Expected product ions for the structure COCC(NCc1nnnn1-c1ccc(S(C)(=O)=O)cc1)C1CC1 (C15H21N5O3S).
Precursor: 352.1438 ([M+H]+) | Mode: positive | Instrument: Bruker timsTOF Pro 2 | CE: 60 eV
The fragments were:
strong (>30%): 67.0547 99.0805 118.0525 130.0536 131.0607 146.0591 225.0448
medium (5-30%): 65.0391 77.0390 96.0812 104.0491 183.0226
